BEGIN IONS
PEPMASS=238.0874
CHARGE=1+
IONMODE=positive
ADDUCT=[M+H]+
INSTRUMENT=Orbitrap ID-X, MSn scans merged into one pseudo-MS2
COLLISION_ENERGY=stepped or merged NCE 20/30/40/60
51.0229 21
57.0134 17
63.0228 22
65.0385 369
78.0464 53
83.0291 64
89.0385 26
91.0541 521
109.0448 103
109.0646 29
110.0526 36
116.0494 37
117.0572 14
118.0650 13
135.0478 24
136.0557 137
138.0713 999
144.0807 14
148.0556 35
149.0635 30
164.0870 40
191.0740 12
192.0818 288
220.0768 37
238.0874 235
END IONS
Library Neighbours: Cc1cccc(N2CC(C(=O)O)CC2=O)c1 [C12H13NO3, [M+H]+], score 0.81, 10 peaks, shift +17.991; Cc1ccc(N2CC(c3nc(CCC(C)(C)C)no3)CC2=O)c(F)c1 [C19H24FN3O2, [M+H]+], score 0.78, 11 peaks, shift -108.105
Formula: C12H12FNO3
Neutral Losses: CH2O2 (formic acid (or H2O + CO)) to 192.0818
Diagnostic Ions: 109.0448 = fluorobenzyl
Groups: carboxylic acid, lactam, benzene ring, aryl fluoride
Smiles: Cc1ccc(N2CC(C(=O)O)CC2=O)c(F)c1
